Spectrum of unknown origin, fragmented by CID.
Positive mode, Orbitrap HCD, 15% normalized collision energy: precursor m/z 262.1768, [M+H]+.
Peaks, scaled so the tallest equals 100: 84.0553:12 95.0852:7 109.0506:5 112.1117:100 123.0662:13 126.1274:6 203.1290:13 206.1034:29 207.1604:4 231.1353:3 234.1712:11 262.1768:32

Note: [M+H]+ assumed; M = 262.1768 - 1.0073 = 261.1695 Da.
At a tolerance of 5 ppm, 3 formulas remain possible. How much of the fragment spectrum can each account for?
C11H23N3O4 +2.6 ppm, 62%
C12H19N7 -2.6 ppm, 86%
C14H22F3N -3.5 ppm, 57%
The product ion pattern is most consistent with C12H19N7 (mass error -2.6 ppm, RDBE 7).
Which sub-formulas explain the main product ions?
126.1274 C8H16N+, loss of C4H4N6
112.1117 C7H14N+, loss of C5H6N6
95.0852 C7H11+, loss of C5H9N7
Identification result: N-{[1-(methylamino)cyclohexyl]methyl}-[1,2,3,4]tetrazolo[1,5-a]pyrazin-8-amine (C12H19N7) with SMILES CNC1(CNc2nccn3nnnc23)CCCCC1.
